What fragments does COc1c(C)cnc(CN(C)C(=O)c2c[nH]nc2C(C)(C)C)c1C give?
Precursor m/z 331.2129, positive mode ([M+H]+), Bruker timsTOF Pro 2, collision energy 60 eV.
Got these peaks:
<pre>
77.040=21
80.050=4
91.055=13 "C7H7+"
93.071=30
95.025=65 "C4H3N2O+"
106.066=4 "C7H8N+"
107.062=7 "C6H7N2+"
108.069=22 "C6H8N2+"
109.040=10 "C5H5N2O+"
120.081=59 "C8H10N+"
121.040=8 "C6H5N2O+"
133.076=7 "C8H9N2+"
135.056=16 "C7H7N2O+"
136.064=52 "C7H8N2O+"
150.092=28 "C9H12NO+"
151.087=100 "C8H11N2O+"
</pre>
